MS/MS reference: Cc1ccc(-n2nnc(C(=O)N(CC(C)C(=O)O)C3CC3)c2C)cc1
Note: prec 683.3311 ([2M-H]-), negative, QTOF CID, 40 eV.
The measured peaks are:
mass_to_charge <- c(255.128, 172.087, 173.093, 106.069)
abundance <- c(100, 12, 7, 2)
ann <- c(NA, "C10H10N3-", NA, NA)
